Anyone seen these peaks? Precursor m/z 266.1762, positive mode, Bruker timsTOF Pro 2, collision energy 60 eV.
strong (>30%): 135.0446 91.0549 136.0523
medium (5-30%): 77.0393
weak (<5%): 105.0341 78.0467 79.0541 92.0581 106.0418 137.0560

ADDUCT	[M+H]+
FORMULA	C15H23NO3
SMILES	COc1cccc(CNC2CCC(O)CC2)c1OC
